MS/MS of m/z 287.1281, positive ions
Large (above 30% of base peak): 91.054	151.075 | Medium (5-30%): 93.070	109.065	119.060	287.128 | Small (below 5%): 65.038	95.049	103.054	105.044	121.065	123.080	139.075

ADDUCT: [M+H]+
FORMULA: C17H18O4
FRAGMENTS: 151.075 C9H11O2+; 123.080 C8H11O+; 109.065 C7H9O+; 95.049 C6H7O+; 93.070 C7H9+; 91.054 C7H7+
CLASS: Phenylpropanoids and polyketides > Linear 1,3-diarylpropanoids
GROUPS: ketone; phenol; methoxy; benzene ring
SMILES: COc1cccc(OC)c1CCC(=O)c1ccc(O)cc1
NAME: Cochinchinenin A
INSTRUMENT: Orbitrap ID-X
COLLISION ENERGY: NCE 15/20/60 merged
